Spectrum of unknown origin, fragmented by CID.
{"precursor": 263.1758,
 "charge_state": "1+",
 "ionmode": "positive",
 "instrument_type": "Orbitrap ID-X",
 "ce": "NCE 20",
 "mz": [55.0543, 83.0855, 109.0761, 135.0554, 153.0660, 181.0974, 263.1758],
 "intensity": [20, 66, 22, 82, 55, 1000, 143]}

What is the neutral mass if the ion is [M+H]+? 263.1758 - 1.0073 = 262.1685 Da.
Got 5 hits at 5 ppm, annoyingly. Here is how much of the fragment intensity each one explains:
C8H22N8S -1.1 ppm, 9%
C15H22N2O2 +1.5 ppm, 100%
C10H23ClN6 +4.8 ppm, 7%
C13H27O3P -4.8 ppm, 7%
No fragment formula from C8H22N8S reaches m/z 135.0554, yet C15H22N2O2 explains it as C7H7N2O+.
Final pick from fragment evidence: C15H22N2O2, at +1.5 ppm, RDBE 6.
Going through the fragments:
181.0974 C9H13N2O2+, loss of C6H10
153.0660 C7H9N2O2+, loss of C8H14
135.0554 C7H7N2O+, loss of C8H16O
83.0855 C6H11+, loss of C9H12N2O2
Top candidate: Ferrostatin-1, C15H22N2O2, SMILES CCOC(=O)c1ccc(NC2CCCCC2)c(N)c1
